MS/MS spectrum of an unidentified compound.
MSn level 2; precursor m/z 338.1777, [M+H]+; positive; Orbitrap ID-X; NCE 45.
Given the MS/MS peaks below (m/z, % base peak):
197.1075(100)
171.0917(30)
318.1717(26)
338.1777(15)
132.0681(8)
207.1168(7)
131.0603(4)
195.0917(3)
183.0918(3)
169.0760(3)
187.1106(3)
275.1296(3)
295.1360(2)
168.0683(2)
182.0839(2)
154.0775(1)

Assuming [M+H]+, what neutral mass results? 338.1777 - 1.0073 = 337.1704 Da.
15 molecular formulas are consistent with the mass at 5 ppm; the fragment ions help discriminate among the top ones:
C19H20FN5 +0.4 ppm, 100%
C12H28N5O2PS +0.9 ppm, 59%
C11H24FN7O2S +2.4 ppm, 72%
C16H21F2N5O -2.9 ppm, 80%
C18H25ClFN3 -5.0 ppm, 23%
Top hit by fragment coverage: C19H20FN5 [+0.4 ppm, RDBE 12]
Proposed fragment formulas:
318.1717 C19H20N5+, loss of hydrogen fluoride (FH)
197.1075 C13H13N2+, loss of C6H8FN3
195.0917 C13H11N2+, loss of C6H10FN3
171.0917 C11H11N2+, loss of C8H10FN3
131.0603 C8H7N2+, loss of C11H14FN3
Fragment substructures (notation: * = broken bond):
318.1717 *c1c(CC)ncnc1N1CCC(c2ccc3cccnc3n2)CC1
197.1075 *CCC(CC*)c1ccc2cccnc2n1
195.0917 *CCC(CC*)c1ccc2cccnc2n1
131.0603 *c1ccc2cccnc2n1
Annotation: CCc1ncnc(N2CCC(c3ccc4cccnc4n3)CC2)c1F, C19H20FN5
